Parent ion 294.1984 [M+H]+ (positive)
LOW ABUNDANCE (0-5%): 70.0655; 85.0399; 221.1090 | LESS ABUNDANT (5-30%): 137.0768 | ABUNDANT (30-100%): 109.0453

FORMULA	C16H24FN3O
SMILES	CCNC(=O)N1CCC(NCC(C)c2ccc(F)cc2)C1
INSTRUMENT	Bruker timsTOF Pro 2
COLLISION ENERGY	40 eV
CCS	170.2
